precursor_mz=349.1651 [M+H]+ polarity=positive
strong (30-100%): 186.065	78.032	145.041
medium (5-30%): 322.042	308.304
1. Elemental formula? C20H20N4O2
2. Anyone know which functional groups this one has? amide; alcohol; benzene ring; pyridine; pyrazole
3. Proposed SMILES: Cc1c(C(=O)N2CCc3ccccc3C2CO)cnn1-c1ccccn1
4. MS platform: Bruker timsTOF Pro 2
5. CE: 40 eV
6. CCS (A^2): 185.3
